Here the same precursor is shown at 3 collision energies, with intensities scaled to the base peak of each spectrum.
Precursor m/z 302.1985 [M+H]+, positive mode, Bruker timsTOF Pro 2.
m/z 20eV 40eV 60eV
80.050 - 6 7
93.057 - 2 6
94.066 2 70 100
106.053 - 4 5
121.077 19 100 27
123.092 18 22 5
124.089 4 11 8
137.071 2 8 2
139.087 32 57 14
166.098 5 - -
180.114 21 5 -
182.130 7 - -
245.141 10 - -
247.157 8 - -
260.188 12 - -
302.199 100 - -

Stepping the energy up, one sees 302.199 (C16H24N5O+) lose its lead to 94.066 (C6H8N+).
- MS2 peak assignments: 260.188 C14H22N5+, 245.141 C13H17N4O+, 180.114 C9H14N3O+, 139.087 C7H11N2O+, 124.089 C6H10N3+, 123.092 C7H11N2+, 121.077 C7H9N2+, 94.066 C6H8N+
- Best-fit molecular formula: C16H23N5O
- Connectivity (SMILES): CCc1ncc(CN2CCCC(c3nnc(C)o3)C2C)cn1
